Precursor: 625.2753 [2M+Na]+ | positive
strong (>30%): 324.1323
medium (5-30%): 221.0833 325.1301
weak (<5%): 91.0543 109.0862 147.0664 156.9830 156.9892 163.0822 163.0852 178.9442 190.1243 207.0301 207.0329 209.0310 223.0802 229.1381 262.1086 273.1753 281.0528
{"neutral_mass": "301.1426", "formula": "C16H19N3O3", "smiles": "c1cc(C#N)ccc1OCC(=O)N1CC(C(N)=O)CCC1C", "instrument": "Bruker timsTOF Pro 2", "collision_energy": "60 eV", "ccs": "234.4"}
